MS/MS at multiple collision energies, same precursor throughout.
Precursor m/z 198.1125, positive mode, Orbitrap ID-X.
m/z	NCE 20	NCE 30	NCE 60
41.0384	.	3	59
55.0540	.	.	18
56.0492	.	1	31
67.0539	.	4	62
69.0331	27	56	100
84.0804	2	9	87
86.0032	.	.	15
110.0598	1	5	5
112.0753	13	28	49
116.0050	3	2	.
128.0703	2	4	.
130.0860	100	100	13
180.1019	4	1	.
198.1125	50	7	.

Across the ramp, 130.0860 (C6H12NO2+) is the base peak at the low end and 69.0331 (C4H5O+) at the high end.
{"adduct": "[M+H]+", "formula": "C10H15NO3", "smiles": "O=C(O)C1CCN(C(=O)C2CC2)CC1"}
